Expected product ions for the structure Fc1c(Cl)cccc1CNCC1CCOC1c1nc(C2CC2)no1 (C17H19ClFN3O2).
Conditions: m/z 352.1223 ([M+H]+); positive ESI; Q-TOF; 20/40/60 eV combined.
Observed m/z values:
Tall (> 30 %) | 143.0064; 172.0332
Medium (5–30 %) | 97.0289; 181.0978; 352.1230
Short (≤ 5 %) | 86.0608; 95.0609; 107.0296; 108.0370; 114.0555
Ion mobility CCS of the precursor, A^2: 179.0
